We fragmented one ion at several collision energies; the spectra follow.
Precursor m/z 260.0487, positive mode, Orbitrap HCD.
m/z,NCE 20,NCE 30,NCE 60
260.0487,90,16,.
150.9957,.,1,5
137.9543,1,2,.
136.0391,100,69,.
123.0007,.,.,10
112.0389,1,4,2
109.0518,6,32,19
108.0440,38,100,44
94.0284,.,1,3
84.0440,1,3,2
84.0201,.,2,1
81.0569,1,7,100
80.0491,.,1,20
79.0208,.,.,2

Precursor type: [M+H]+. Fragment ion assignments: 109.0518 C6H7NO+; 108.0440 C6H6NO+; 81.0569 C5H7N+; 80.0491 C5H6N+. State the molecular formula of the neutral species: C12H9N3O2S. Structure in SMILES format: Cn1c(-c2nc(-c3ccsc3)no2)cccc1=O.
